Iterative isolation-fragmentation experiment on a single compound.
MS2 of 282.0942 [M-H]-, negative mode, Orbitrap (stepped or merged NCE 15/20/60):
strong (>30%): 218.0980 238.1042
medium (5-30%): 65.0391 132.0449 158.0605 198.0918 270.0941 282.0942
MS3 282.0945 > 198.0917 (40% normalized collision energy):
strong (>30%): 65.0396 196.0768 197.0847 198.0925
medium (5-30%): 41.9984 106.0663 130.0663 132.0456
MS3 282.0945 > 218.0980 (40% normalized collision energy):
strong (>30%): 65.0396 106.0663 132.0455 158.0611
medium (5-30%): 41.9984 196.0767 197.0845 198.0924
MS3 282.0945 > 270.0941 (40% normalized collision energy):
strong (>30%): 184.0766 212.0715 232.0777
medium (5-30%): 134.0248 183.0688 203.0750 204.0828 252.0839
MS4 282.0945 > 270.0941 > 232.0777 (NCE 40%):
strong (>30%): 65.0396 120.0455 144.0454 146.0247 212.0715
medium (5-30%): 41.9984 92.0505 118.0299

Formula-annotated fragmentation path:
C14H14F2NO3- -(CH2F2O2)-> C13H12NO-
C14H14F2NO3- -(CHFO2)-> C13H13FNO-
C14H14F2NO3- -(C)-> C13H14F2NO3- -(FH3O)-> C13H11FNO2-
- Deduce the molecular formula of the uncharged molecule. C14H15F2NO3
- Resolved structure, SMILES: CC(F)(F)C1(C(=O)Nc2cccc(CC(=O)O)c2)CC1
